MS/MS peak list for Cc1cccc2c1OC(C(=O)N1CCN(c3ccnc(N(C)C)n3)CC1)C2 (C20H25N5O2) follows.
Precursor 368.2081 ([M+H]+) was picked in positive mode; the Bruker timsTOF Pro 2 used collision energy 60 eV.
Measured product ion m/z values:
Mass,Intensity
77.040,0.10
79.055,0.11
91.055,0.03
93.045,0.05
95.061,0.04
97.077,0.02
103.055,0.09
105.070,1.00
115.055,0.04
122.072,0.10
133.065,0.13
139.098,0.10
151.099,0.03
163.098,0.03
165.114,0.47
191.130,0.04
